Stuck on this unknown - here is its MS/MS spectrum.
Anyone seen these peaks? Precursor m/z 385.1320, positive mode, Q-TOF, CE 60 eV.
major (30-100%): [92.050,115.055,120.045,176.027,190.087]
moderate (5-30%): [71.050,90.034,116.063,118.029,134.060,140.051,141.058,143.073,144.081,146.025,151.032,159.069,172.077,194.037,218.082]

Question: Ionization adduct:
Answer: [M+H]+
Question: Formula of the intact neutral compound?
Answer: C21H21ClN2O3
Question: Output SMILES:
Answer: O=C(Nc1cccc(C(=O)N2CCc3cc(Cl)ccc3C2)c1)C1CCCO1
Question: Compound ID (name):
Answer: N-[3-(6-chloro-1,2,3,4-tetrahydroisoquinoline-2-carbonyl)phenyl]oxolane-2-carboxamide
